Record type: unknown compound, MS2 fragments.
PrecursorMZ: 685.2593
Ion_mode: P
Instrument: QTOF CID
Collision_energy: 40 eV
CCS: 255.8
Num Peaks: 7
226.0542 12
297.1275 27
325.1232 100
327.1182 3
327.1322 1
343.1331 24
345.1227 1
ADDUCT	[2M+H]+
FORMULA	C15H22N2O5S
NAME	2,2-dimethyl-3-({4-[(propan-2-yl)sulfamoyl]phenyl}formamido)propanoic acid
SMILES	C(=O)(NCC(C)(C)C(=O)O)c1ccc(S(=O)(=O)NC(C)C)cc1
